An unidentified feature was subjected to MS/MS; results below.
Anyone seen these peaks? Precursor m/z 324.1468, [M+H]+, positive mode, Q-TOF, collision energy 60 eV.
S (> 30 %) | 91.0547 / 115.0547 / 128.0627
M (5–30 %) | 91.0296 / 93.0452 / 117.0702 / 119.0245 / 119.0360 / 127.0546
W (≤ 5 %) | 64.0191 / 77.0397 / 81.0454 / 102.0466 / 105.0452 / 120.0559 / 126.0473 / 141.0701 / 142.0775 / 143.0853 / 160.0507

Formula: C17H17N5O2
Smiles: c1cc2[nH]nnc2nc1C(=O)NCC1CCC(c2ccccc2)O1
